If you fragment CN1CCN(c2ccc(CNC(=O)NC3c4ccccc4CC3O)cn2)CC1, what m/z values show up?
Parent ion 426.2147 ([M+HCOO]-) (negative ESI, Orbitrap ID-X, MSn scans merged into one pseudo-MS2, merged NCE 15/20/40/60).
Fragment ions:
<pre>
41.9982 <2> <CNO->
44.0141 <2> <CH2NO->
44.9977 <100>
130.0661 <27> <C9H8N->
148.0767 <6> <C9H10NO->
231.1246 <8> <C12H15N4O->
362.1985 <17> <C21H24N5O->
380.2092 <32> <C21H26N5O2->
426.2152 <6>
</pre>
